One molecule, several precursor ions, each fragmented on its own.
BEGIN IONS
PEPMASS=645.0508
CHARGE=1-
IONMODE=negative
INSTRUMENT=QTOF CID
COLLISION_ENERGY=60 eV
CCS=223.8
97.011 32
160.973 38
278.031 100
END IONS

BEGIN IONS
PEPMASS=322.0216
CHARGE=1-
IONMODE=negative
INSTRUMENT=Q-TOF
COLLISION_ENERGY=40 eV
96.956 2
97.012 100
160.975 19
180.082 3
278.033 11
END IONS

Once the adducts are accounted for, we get 323.0290 from 645.0508 as [2M-H]-, 323.0289 from 322.0216 as [M-H]-.
Q: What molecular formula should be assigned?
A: C14H13NO4S2
Q: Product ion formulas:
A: from the [M-H]- precursor, 278.033 C13H12NO2S2-, 160.975 C5H5O2S2-, 97.012 C5H5S-
Q: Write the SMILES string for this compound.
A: Cc1ccc(S(=O)(=O)N2CC(C(=O)O)c3ccccc32)s1
